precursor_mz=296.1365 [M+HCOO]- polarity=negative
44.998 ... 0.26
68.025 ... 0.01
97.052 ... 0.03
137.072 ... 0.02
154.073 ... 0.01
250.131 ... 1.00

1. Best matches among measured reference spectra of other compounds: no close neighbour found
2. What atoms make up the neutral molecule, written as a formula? C11H17N5O2
3. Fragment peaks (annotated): 250.131 C11H16N5O2-; 97.052 C3H5N4-
4. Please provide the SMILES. c1(NC(=O)CCC2CC2)ncn(CC(=O)NC)n1
5. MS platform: Orbitrap ID-X
6. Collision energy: NCE 15%
